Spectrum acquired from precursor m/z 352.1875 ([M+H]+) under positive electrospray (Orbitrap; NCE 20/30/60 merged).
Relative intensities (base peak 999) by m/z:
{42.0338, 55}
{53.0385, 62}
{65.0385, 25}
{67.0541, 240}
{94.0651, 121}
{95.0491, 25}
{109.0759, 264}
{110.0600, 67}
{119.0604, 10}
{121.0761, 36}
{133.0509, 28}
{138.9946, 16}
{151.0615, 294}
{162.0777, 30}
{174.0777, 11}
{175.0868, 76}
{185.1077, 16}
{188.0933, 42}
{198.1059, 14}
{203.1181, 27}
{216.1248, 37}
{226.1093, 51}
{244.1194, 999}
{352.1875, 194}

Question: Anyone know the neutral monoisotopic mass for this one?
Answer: 351.1808
Question: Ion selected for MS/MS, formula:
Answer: C18H22N7O+
Question: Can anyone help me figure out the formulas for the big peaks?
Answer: 244.1194 C12H14N5O+; 175.0868 C10H11N2O+; 109.0759 C6H9N2+; 94.0651 C6H8N+; 67.0541 C5H7+
Question: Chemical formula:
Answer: C18H21N7O
Question: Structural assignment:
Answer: Cc1ccc(NC(=O)C2CCCN(c3ncnc4c3cnn4C)C2)nc1
